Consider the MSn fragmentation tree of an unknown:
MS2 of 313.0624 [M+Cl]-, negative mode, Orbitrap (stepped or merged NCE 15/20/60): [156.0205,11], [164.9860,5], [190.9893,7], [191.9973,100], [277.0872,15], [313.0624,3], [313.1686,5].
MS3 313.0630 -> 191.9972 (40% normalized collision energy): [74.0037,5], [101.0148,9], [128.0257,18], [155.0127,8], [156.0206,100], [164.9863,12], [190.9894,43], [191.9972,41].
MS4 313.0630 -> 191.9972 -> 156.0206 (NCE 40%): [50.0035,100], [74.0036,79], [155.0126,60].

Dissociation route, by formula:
C13H15Cl2N4O- -(C5H12ClN)-> C8H3ClN3O- -(ClH)-> C8H2N3O-
Q: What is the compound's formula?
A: C13H15ClN4O
Q: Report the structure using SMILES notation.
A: CN(CC1CC1)C(=O)Nc1ccc(Cl)c2cn[nH]c12
